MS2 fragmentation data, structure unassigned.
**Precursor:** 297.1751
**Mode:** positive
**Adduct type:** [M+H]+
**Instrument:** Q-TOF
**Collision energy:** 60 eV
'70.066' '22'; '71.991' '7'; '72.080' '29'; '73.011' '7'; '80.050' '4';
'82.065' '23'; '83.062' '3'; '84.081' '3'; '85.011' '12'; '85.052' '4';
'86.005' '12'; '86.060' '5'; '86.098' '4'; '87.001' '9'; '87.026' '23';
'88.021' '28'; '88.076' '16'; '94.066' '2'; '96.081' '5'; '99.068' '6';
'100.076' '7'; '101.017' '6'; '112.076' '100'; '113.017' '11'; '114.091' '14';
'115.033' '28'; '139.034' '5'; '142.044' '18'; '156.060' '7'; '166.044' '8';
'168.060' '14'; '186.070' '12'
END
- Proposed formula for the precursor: C14H25N4OS+
- Which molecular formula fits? C14H24N4OS
- Calc. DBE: 5
- Elucidated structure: CCc1nsc(N(CC2CC2)CC2CN(C)CCO2)n1
- State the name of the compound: N-(cyclopropylmethyl)-3-ethyl-N-[(4-methylmorpholin-2-yl)methyl]-1,2,4-thiadiazol-5-amine
